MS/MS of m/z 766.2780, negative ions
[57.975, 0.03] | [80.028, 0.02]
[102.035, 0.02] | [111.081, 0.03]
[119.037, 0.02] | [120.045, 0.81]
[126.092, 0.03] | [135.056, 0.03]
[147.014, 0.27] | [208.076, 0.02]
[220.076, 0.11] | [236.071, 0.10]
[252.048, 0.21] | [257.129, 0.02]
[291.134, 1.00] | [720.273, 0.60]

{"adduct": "[M+HCOO]-", "formula": "C41H43N3O7S", "precursor_ion": "C42H44N3O9S-", "neutral_losses": "CH2O2 (formic acid from the adduct) to 720.273", "smiles": "O=C(CCCCCCC(=O)Nc1ccc(C2OC(CSc3nc(-c4ccccc4)c(-c4ccccc4)o3)CC(c3ccc(CO)cc3)O2)cc1)NO", "name": "Tubacin", "instrument": "Orbitrap ID-X", "collision_energy": "NCE 15/20/60 merged"}
